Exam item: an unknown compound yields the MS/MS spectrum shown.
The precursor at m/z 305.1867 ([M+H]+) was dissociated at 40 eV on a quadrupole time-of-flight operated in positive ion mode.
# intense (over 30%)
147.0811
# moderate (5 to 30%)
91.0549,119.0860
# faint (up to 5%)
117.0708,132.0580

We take [M+H]+, so the intact neutral weighs 305.1867 - 1.0073 = 304.1794 Da.
Of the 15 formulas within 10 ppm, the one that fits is C17H24N2O3 (+2.4 ppm, RDBE 7).
Product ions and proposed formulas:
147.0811 C10H11O+, loss of C7H14N2O2
119.0860 C9H11+, loss of C8H14N2O3
91.0549 C7H7+, loss of C10H18N2O3; benzyl/tropylium
Fragment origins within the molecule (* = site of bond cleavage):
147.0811 *C(=O)c1ccc(C(C)C)cc1
119.0860 *c1ccc(C(C)C)cc1
This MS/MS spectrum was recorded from CC(C)c1ccc(C(=O)N2CCCN(CC(=O)O)CC2)cc1, which has the formula C17H24N2O3.
